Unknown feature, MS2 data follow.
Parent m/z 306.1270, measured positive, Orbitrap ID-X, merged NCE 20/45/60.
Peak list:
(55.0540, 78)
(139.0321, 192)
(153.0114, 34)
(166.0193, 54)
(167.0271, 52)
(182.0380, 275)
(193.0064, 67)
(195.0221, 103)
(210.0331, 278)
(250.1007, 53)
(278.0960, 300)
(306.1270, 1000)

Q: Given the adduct [M+H]+, what is the neutral mass? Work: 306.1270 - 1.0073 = 305.1197 Da.
Tolerance 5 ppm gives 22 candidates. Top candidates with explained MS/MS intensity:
C15H19N3O2S -0.2 ppm, 100%
C14H21ClFNO3 +1.1 ppm, 100%
C13H21FNO4P +1.6 ppm, 100%
Tied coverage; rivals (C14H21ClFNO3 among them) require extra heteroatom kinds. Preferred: C15H19N3O2S, -0.2 ppm, RDBE 8.
Candidate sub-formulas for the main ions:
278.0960 C13H16N3O2S+, loss of ethylene (C2H4)
210.0331 C8H8N3O2S+, loss of C7H12
195.0221 C8H7N2O2S+, loss of C7H13N
182.0380 C7H8N3OS+, loss of C8H12O
139.0321 C6H7N2S+, loss of C9H13NO2
With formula C15H19N3O2S, the structure that explains the spectrum is C1CCC1(CC)CNC(=O)c1cnc2c(c1)NC(=O)CS2.
